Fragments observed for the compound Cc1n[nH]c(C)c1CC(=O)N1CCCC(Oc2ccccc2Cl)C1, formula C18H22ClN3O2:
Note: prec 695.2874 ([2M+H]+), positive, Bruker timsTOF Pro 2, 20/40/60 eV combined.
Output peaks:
-----
84.082,0.10 C5H10N+
109.076,0.05 C6H9N2+
212.083,0.07 C11H15ClNO+
220.145,0.04 C12H18N3O+
348.148,1.00 C18H23ClN3O2+
-----
Ion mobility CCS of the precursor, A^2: 260.3
